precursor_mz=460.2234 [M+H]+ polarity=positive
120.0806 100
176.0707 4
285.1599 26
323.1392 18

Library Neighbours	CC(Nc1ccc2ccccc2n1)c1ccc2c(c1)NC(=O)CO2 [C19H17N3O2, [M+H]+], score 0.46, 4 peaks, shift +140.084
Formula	C27H29N3O4
Smiles	C(Cc1ccccc1)(NC(=O)CNC(=O)c1ccc(C)cc1)C(=O)Nc1ccc(OCC)cc1
Instrument	Orbitrap ID-X
Collision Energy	NCE 15%
